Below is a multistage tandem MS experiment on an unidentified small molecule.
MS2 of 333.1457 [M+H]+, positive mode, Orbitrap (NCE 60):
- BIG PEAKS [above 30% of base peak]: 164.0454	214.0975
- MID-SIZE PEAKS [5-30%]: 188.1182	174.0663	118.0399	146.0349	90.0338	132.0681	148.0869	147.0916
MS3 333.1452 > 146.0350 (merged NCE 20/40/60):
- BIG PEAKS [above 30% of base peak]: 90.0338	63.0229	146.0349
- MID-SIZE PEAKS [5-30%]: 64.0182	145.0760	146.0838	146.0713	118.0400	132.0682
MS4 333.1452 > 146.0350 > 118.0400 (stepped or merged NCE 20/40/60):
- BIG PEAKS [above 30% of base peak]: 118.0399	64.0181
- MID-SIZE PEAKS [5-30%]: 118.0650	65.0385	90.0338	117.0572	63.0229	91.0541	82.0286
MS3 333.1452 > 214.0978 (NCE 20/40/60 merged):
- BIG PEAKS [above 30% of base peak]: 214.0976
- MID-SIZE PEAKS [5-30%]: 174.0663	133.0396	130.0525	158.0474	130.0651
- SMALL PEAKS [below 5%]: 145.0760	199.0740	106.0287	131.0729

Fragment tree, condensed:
C18H17N6O+ -(C11H13N3)-> C7H4N3O+ -(CO)-> C6H4N3+
C18H17N6O+ -(C6H5N3)-> C12H12N3O+
Question: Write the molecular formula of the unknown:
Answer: C18H16N6O
Question: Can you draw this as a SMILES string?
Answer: Cc1cc(C)n(-c2ccc(NC(=O)c3[nH]nc4ncccc34)cc2)n1
